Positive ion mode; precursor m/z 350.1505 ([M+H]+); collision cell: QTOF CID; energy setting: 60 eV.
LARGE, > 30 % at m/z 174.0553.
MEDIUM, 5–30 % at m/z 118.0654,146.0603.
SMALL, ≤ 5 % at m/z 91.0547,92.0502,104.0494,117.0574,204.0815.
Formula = C20H19N3O3
Smiles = O=C1CCc2cc(C(=O)Nc3cccc(C(=O)NC4CC4)c3)ccc2N1
Name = N-[3-(cyclopropylcarbamoyl)phenyl]-2-oxo-1,2,3,4-tetrahydroquinoline-6-carboxamide
